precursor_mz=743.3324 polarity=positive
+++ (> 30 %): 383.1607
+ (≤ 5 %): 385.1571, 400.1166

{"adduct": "[2M+Na]+", "formula": "C19H25ClN4O", "fragments": "383.1607 C19H25ClN4NaO+", "instrument": "Bruker timsTOF Pro 2", "collision_energy": "40 eV", "ccs": "287.9"}
